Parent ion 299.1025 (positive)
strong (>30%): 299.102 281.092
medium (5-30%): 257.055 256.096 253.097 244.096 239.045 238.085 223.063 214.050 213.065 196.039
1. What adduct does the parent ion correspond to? [M+H]+
2. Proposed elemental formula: C16H14N2O4
3. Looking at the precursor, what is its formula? C16H15N2O4+
4. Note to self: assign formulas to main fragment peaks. 281.092 C16H13N2O3+, 257.055 C13H9N2O4+, 256.096 C15H14NO3+, 253.097 C15H13N2O2+, 213.065 C12H9N2O2+
5. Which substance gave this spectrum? amlexanox
6. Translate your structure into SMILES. c1(N)nc2oc3ccc(C(C)C)cc3c(=O)c2cc1C(=O)O
7. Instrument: Orbitrap ID-X
8. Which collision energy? NCE 20/45/60 merged
